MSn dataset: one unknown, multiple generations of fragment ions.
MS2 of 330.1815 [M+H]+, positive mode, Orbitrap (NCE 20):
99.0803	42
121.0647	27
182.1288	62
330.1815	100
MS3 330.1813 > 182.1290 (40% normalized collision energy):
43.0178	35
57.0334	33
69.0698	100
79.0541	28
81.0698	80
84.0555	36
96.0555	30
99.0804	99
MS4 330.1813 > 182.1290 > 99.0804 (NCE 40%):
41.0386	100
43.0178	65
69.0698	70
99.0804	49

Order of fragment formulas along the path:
C18H24N3O3+ -(C9H8O2)-> C9H16N3O+ -(C3H5N3)-> C6H11O+
Formula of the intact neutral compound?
C18H23N3O3
Compound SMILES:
COc1ccccc1CC(=O)Nc1cnn(CC2CCOCC2)c1
